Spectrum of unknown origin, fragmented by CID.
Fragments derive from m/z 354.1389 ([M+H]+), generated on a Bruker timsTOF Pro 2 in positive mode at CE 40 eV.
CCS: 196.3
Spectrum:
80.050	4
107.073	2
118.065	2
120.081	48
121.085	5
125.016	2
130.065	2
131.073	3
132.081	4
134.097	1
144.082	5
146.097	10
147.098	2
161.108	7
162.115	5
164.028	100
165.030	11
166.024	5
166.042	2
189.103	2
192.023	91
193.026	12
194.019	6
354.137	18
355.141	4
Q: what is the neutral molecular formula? C18H19N5OS
Any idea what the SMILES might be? Cn1cc(-c2ncc(C(=O)N3CCC(c4ccncc4)CC3)s2)cn1
